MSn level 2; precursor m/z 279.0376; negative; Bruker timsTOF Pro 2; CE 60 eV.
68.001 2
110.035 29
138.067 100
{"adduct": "[M-H]-", "candidate_formulas": "C11H12N4OS2 (-1.3 ppm), C10H16O5S2 (+3.4 ppm), C11H6F6N2 (+4.9 ppm); 54 CHNOPSFCl formulas within 10 ppm", "formula": "C11H12N4OS2", "smiles": "C(=O)(Nc1nc(-c2cccs2)ns1)C1CCCN1", "name": "N-[3-(thiophen-2-yl)-1,2,4-thiadiazol-5-yl]pyrrolidine-2-carboxamide"}
